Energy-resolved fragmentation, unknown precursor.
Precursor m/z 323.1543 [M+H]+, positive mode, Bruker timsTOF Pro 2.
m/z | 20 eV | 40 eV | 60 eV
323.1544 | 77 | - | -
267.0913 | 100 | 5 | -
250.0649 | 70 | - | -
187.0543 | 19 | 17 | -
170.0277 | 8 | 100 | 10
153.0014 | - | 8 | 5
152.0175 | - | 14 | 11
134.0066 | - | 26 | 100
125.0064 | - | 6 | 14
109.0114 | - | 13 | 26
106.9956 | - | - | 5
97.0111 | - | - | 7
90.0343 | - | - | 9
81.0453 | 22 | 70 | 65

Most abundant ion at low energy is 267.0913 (C11H15N4O2S+); at high energy it is 134.0066 (C7H4NS+).
Question: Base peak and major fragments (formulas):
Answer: 267.0913 C11H15N4O2S+, 250.0649 C11H12N3O2S+, 170.0277 C7H8NO2S+, 152.0175 C7H6NOS+, 134.0066 C7H4NS+, 125.0064 C6H5OS+, 109.0114 C6H5S+, 81.0453 C4H5N2+
Question: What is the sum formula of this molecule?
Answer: C15H22N4O2S
Question: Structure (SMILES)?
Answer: CC(C)(C)NS(=O)(=O)c1ccccc1CNCc1cc[nH]n1
